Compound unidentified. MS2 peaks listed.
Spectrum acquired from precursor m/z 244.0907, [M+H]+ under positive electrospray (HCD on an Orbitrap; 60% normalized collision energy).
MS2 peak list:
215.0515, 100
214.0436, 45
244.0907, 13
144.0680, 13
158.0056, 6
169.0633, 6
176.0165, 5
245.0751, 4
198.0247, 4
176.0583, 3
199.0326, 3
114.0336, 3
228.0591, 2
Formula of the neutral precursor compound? C13H13N3S. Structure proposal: CCCc1nc2c(N)nc3ccccc3c2s1.
